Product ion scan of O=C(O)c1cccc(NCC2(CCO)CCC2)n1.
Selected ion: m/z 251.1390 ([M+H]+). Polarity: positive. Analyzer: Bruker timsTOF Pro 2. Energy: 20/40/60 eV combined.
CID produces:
66.034 (4), 67.055 (10), 77.039 (5), 78.035 (3), 91.055 (4), 93.045 (58), 95.086 (36), 105.045 (11), 111.056 (5), 121.040 (32), 133.040 (9), 139.051 (28), 151.051 (21), 159.092 (3), 187.087 (5), 187.123 (12), 205.134 (4), 215.118 (12), 233.129 (18), 251.139 (100)
Collision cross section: 156.2
